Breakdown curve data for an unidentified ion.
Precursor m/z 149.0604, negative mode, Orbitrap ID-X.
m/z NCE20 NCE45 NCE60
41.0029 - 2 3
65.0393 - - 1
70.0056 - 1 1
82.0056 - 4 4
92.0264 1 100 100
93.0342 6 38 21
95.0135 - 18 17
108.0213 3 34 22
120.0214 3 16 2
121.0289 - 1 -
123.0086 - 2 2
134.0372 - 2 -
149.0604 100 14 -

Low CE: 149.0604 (C9H9O2-) most intense. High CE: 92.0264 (C6H4O-) most intense.
1. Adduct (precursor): [M-H]-
2. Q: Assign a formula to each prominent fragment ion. 120.0214 C7H4O2-, 93.0342 C6H5O-, 92.0264 C6H4O-
3. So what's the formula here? C9H10O2
4. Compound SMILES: CCC(=O)c1ccc(O)cc1
5. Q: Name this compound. 4'-Hydroxypropiophenone
